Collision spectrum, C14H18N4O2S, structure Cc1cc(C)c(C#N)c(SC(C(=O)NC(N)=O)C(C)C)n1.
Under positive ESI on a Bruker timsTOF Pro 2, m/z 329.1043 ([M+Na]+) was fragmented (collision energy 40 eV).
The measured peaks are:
tall, > 30 %:
219.096 [C12H15N2S+]
medium, 5–30 %:
165.049 [C8H9N2S+] 178.070 247.090 [C13H15N2OS+]
short, ≤ 5 %:
185.108 202.069 [C12H12NS+] 221.090
